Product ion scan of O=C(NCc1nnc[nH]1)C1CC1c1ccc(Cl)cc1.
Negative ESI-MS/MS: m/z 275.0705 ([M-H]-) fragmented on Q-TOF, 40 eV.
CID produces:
high (>30%): m/z 68.025 [C2H2N3-] 97.052 [C3H5N4-] 98.037 194.037
mid (5-30%): m/z 275.073 [C13H12ClN4O-]
